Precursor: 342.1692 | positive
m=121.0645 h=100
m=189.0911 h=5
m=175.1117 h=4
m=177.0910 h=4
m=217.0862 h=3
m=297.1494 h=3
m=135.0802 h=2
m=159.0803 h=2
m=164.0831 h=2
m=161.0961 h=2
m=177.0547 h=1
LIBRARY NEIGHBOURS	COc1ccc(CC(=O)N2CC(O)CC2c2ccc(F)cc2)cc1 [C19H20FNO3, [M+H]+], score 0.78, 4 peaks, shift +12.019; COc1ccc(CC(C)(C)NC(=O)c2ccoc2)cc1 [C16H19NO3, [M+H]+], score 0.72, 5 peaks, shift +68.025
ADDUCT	[M+H]+
FORMULA	C20H23NO4
PRECURSOR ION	C20H24NO4+
FRAGMENTS	217.0862 C13H13O3+, 189.0911 C12H13O2+, 177.0910 C11H13O2+, 121.0645 C8H9O+
RDBE	10
GROUPS	amide, methoxy, benzene ring
SMILES	COc1cccc(CNC(=O)COc2cccc3c2OC(C)(C)C3)c1
NAME	2-[(2,2-dimethyl-2,3-dihydro-1-benzofuran-7-yl)oxy]-N-[(3-methoxyphenyl)methyl]acetamide
INSTRUMENT	Orbitrap ID-X
COLLISION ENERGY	NCE 30
